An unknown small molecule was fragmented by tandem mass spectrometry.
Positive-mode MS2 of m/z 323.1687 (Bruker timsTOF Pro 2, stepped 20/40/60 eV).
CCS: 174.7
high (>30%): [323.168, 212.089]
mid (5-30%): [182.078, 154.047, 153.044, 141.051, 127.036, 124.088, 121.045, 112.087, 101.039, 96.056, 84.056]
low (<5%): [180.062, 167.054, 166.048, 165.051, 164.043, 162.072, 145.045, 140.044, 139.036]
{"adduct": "[M+H]+", "formula": "C16H20F2N4O", "smiles": "CCn1nnc(C)c1CN1CCOC(c2ccc(F)cc2F)C1"}
